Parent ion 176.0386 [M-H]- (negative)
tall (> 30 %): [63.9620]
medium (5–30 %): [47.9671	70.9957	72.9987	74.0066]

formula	C6H11NO3S
fragments	74.0066 C2H4NS-, 72.9987 C2H3NS-, 70.9957 C3H3S-, 47.9671 OS-
groups	carboxylic acid, primary amine
name	Alliin
smiles	C=CC[S+]([O-])CC(N)C(=O)O
instrument	Orbitrap ID-X
collision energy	60% (normalized)
